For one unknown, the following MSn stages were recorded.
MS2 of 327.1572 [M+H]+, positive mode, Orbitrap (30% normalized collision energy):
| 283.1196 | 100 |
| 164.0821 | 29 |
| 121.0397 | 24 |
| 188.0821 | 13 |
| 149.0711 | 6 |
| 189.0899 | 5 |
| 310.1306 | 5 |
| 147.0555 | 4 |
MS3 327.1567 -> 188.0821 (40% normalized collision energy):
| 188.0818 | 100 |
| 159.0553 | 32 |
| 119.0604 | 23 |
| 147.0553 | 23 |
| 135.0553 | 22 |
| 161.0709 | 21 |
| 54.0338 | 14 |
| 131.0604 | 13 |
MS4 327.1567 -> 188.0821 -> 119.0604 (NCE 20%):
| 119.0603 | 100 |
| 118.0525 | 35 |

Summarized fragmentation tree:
C16H19N6O2+ -(C6H9N3O)-> C10H10N3O+ -(C3H3NO)-> C7H7N2+
{"formula": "C16H18N6O2", "smiles": "Cc1ncncc1C(=O)N1CCN(c2ncccc2C(N)=O)CC1"}
